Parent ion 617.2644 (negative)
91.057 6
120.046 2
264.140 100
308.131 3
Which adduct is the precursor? [2M-H]-. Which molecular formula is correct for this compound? C19H19NO3. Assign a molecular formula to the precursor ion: C38H37N2O6-. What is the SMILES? C1CC1C(Cc1ccccc1)NC(=O)c1ccc(C(=O)O)cc1. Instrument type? Bruker timsTOF Pro 2. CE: 60 eV. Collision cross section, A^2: 257.8.
